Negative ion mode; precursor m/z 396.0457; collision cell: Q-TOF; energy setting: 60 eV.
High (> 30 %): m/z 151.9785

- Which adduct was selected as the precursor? [M-H]-
- Molecular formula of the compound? C17H14F3N3OS2
- Structural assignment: Cc1sc(CCNC(=O)c2cnc(C(F)(F)F)s2)nc1-c1ccccc1
